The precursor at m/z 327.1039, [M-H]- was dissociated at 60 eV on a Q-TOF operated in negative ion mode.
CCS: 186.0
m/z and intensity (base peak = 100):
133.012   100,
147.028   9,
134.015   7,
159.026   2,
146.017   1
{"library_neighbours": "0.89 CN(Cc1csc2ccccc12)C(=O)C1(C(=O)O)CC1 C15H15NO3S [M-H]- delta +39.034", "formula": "C15H16N6OS", "precursor_ion": "C15H15N6OS-", "rdbe": "11", "name": "1-(1-benzothiophene-2-carbonyl)-4-[(1H-1,2,3,4-tetrazol-5-yl)methyl]piperazine", "smiles": "N1(Cc2nnn[nH]2)CCN(C(=O)c2cc3ccccc3s2)CC1"}
